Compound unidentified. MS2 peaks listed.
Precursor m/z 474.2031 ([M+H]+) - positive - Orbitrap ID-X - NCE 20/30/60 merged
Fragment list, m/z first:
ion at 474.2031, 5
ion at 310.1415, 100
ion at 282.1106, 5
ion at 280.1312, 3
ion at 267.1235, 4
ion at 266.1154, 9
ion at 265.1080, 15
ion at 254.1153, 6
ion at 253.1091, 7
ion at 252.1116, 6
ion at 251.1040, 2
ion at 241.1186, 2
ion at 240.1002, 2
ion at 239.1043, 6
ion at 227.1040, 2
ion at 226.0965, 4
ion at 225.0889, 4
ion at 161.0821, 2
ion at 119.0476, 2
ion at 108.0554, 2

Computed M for [M+H]+: 474.2031 - 1.0073 = 473.1958
formula_candidates=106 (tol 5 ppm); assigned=C20H27N9O3S; error=+0.1 ppm; rdbe=12
Key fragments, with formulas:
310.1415 C15H16N7O+, loss of C5H12N2O2S
282.1106 C13H12N7O+, loss of C7H16N2O2S
280.1312 C14H14N7+, loss of C6H14N2O3S
266.1154 C13H12N7+, loss of C7H16N2O3S
254.1153 C12H12N7+, loss of C8H16N2O3S
253.1091 C14H13N4O+, loss of C6H15N5O2S
225.0889 C11H9N6+, loss of C9H19N3O3S
Solution: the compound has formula C20H27N9O3S and SMILES CS(=O)(=O)N1CCN(Cc2cn3cc(-c4cnc(N)nc4)nc(N4CCOCC4)c3n2)CC1.
